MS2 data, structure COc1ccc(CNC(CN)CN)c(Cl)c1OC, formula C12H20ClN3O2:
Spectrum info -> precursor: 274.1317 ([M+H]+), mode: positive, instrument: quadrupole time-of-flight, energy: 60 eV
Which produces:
  76.0302/6
  77.0392/52
  78.0468/16
  79.0542/22
  89.0388/38
  104.0256/18
  105.0335/45
  107.0494/100
  124.0081/12
  133.0283/12
  135.0442/36
  138.9947/23
  140.0029/8
  141.0101/59
  185.0367/8
Collision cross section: 160.9
